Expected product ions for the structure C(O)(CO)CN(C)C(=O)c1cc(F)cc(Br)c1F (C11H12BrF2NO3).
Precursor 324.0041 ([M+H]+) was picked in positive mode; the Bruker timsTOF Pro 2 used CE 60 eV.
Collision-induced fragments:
{"mz_array": [112.013,190.931,218.926,218.936],
 "intensity_array": [1.00,0.88,0.38,0.14],
 "ion": ["C6H2F2+","C6H2BrF2+","C7H2BrF2O+",""]}
